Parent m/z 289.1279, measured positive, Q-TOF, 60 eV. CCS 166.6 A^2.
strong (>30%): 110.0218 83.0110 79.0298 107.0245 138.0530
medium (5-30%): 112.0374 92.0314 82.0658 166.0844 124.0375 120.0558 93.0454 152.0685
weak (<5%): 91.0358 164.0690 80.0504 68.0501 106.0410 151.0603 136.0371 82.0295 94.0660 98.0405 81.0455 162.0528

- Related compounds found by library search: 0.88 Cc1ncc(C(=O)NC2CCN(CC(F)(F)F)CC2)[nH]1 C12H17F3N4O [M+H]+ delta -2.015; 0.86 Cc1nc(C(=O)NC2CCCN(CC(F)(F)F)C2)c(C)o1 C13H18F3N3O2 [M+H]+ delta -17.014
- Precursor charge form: [M+H]+
- Which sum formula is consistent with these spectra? C12H15F3N4O
- Annotate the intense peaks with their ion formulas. 110.0218 C3H3F3N+, 107.0245 C5H3N2O+, 83.0110 C2H2F3+
- Equivalents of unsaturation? 6
- What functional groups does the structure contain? amide, tertiary amine, piperidine, pyrimidine, trifluoromethyl
- SMILES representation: n1cncc(C(=O)NC2CCCN(CC(F)(F)F)C2)c1
